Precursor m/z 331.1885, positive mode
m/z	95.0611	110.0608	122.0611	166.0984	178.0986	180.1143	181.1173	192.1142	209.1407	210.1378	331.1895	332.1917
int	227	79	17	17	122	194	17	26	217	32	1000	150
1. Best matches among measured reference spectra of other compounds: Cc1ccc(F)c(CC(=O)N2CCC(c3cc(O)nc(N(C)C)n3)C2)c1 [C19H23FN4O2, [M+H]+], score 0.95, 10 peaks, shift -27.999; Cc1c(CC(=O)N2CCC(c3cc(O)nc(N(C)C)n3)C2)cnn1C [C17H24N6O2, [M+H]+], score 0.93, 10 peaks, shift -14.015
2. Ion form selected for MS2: [M+H]+
3. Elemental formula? C16H22N6O2
4. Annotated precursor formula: C16H23N6O2+
5. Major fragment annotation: 209.1407 C10H17N4O+; 180.1143 C9H14N3O+; 95.0611 C5H7N2+
6. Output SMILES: C(=O)(Cc1cnn(C)c1)N1CCC(c2cc(O)nc(N(C)C)n2)C1
7. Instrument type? Bruker timsTOF Pro 2
8. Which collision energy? stepped 20/40/60 eV
9. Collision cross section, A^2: 171.1
